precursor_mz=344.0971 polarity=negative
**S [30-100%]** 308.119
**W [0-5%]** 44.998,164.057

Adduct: [M+Cl]-
Formula: C18H16FN3O
Neutral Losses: ClH (hydrogen chloride) to 308.119
Rdbe: 12
Class: Organoheterocyclic compounds > Isoquinolines and derivatives > Isoquinolones and derivatives
Groups: benzene ring; pyridine; imidazole; aryl fluoride
Name: Pyridone 6
Smiles: CC(C)(C)c1nc2c3cc[nH]c(=O)c3c3cc(F)ccc3c2[nH]1
Instrument: Orbitrap ID-X
Collision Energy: NCE 20
